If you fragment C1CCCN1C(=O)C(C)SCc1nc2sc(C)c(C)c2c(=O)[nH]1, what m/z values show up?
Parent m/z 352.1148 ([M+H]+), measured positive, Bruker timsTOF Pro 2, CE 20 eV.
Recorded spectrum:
ms2 = {352.115: (100, "C16H22N3O2S2+"), 283.038: 6, 281.042: (60, "C12H13N2O2S2+"), 255.045: 2, 253.047: (24, "C11H13N2OS2+"), 225.016: (7, "C9H9N2OS2+"), 197.054: 3, 195.059: (47, "C9H11N2OS+"), 193.044: (7, "C9H9N2OS+"), 158.064: (18, "C7H12NOS+"), 128.108: (5, "C7H14NO+"), 72.081: (11, "C4H10N+")}
CCS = 181.7
